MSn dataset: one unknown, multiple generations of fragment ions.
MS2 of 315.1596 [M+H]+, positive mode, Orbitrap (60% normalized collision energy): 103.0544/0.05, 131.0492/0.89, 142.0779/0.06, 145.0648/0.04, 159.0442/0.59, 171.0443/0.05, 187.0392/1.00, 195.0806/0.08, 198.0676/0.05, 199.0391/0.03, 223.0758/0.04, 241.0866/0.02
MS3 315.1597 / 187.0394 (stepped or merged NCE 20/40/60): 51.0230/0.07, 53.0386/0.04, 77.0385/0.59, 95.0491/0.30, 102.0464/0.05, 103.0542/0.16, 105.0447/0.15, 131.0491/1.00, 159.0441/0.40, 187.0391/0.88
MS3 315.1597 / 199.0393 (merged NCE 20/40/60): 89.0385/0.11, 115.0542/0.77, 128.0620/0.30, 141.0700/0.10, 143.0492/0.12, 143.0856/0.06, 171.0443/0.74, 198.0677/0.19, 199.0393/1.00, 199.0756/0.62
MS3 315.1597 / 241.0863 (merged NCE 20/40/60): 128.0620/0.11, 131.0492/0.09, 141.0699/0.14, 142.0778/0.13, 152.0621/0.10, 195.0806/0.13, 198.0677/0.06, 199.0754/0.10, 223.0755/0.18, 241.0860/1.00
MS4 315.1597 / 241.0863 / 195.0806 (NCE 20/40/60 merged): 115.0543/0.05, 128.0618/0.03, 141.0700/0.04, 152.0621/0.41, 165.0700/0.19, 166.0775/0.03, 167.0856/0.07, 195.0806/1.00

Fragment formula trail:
C19H23O4+, minus C8H16O gives C11H7O3+
C19H23O4+, minus C7H16O gives C12H7O3+
C19H23O4+, minus C4H10O gives C15H13O3+, minus CH2O2 gives C14H11O+
Formula: C19H22O4
Smiles: CC(C)=CCc1c2c(cc3ccc(=O)oc13)CC(C(C)(C)O)O2
Name: 2-(2-hydroxypropan-2-yl)-9-(3-methylbut-2-enyl)-2,3-dihydrofuro[3,2-g]chromen-7-one
